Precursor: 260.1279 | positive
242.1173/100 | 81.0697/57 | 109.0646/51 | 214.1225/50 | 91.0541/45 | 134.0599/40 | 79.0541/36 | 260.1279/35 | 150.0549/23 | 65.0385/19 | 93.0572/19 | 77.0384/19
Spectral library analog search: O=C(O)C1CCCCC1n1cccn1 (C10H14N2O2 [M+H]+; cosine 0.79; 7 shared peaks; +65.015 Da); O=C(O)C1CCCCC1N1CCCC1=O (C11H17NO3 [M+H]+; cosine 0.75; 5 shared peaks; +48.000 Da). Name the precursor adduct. [M+H]+. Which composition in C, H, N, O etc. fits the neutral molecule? C15H17NO3. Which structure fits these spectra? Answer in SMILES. Cc1ccc(NC(=O)C2C3CCCC32)cc1C(=O)O. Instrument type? Orbitrap ID-X, MSn scans merged into one pseudo-MS2. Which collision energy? stepped or merged NCE 20/30/40/60.
